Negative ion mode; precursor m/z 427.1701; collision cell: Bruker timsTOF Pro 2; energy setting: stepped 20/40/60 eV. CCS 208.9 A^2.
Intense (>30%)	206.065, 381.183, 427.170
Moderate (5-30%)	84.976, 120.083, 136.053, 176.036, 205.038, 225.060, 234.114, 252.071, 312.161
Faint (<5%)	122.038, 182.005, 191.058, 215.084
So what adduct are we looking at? [M-H]-. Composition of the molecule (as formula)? C23H28N2O4S. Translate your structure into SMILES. COc1cc(C(=O)N2CSCC2C(=O)Nc2ccc(C)c(C)c2)ccc1OC(C)C. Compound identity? N-(3,4-dimethylphenyl)-3-[3-methoxy-4-(propan-2-yloxy)benzoyl]-1,3-thiazolidine-4-carboxamide.
